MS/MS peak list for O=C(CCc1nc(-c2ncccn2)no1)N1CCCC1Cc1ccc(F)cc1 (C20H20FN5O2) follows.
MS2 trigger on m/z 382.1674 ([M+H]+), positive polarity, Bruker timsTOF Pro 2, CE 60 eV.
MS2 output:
79.030 <23%> / 83.030 <3%> / 108.056 <2%> / 109.045 <47%> / 115.055 <4%> / 121.051 <100%> / 122.035 <4%> / 133.046 <2%> / 135.061 <9%> / 163.092 <2%>
Collision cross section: 188.4
